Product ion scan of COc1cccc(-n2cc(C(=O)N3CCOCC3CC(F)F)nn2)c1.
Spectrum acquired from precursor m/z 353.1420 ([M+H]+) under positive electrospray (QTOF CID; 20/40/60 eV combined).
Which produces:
**>30%** 325.1364, 176.0712, 174.0677, 133.0527
**5-30%** 353.1426, 238.1045, 161.0476, 146.0603
CCS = 179.9
